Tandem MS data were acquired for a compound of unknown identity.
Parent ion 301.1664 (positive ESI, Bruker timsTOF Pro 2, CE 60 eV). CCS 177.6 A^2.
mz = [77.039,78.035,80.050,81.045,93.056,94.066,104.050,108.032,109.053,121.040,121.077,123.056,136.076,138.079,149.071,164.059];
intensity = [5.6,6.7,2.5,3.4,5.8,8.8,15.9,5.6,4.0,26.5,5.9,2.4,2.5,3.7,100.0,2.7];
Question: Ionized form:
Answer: [M+H]+
Question: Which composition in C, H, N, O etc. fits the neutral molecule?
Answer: C16H20N4O2
Question: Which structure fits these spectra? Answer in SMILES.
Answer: CCc1nc(OC)ccc1NC(=O)c1cnn2c1CCCC2
